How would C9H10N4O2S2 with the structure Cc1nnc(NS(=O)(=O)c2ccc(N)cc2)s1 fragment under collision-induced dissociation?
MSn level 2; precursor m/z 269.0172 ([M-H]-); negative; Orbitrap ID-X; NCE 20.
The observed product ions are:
mz,intensity
82.0296,5
113.0052,14
187.9842,6
196.0181,45
269.0164,100
